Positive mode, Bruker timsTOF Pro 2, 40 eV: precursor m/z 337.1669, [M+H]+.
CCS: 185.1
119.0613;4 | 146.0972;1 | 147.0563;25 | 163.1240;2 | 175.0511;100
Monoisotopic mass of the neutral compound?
336.1586
Identify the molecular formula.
C19H20N4O2
State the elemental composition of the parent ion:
C19H21N4O2+
Annotate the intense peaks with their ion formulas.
175.0511 C9H7N2O2+, 147.0563 C8H7N2O+, 119.0613 C7H7N2+
Enter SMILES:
Cc1cccc(C2CCCN2C(=O)c2ccc3c(c2)[nH]c(=O)n3C)n1
